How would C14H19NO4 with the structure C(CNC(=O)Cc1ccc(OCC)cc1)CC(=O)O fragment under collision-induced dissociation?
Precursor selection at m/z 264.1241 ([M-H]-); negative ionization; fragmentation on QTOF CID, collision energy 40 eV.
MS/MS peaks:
strong (>30%): 102.055 [C4H8NO2-]
medium (5-30%): 84.045 [C4H6NO-] 106.042 [C7H6O-]
weak (<5%): 132.022 [C8H4O2-]
